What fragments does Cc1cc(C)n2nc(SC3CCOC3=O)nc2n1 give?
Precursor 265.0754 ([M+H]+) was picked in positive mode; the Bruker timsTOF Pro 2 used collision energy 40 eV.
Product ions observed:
tall (>30%): m/z 107.0613 134.0723 149.0835 180.0491 181.0554 207.0709
medium (5-30%): m/z 125.0175 148.0757 148.0880 153.0358 154.0439 219.0702
short (<5%): m/z 123.0803 136.0881 166.0443 179.0395
